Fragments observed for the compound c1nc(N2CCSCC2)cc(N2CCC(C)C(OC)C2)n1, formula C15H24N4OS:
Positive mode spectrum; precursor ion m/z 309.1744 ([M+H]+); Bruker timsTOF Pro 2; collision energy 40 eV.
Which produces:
'153.048': 5, '175.098': 4 "C9H11N4+", '181.057': 5, '189.114': 5 "C10H13N4+", '203.130': 4 "C11H15N4+", '207.071': 4 "C9H11N4S+", '209.086': 58 "C9H13N4S+", '217.145': 6 "C12H17N4+", '221.086': 4 "C10H13N4S+", '235.102': 27 "C11H15N4S+", '235.156': 12 "C12H19N4O+", '249.117': 100 "C12H17N4S+", '249.172': 9 "C13H21N4O+", '277.149': 79 "C14H21N4S+", '281.144': 7 "C13H21N4OS+", '309.175': 36 "C15H25N4OS+"
Collision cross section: 175.3
